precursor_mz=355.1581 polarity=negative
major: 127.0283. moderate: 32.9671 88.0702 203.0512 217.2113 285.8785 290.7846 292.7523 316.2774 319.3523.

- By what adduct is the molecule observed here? [M-H]-
- Exact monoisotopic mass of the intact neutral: 356.1649
- Formulas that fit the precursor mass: C12H21FN10S (-0.5 ppm), C19H21FN4O2 (+1.5 ppm), C22H28S2 (+6.0 ppm), C16H31ClFO3P (-8.3 ppm), C17H31Cl2FO2 (-8.8 ppm); 63 CHNOPSFCl formulas within 10 ppm
- Neutral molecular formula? C19H21FN4O2
- SMILES: CCn1nc2c(c1C(=O)NCc1ccc(C#N)cc1F)CC(C)OC2C
- Instrument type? Bruker timsTOF Pro 2
- Which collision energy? 60 eV
- CCS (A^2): 199.2
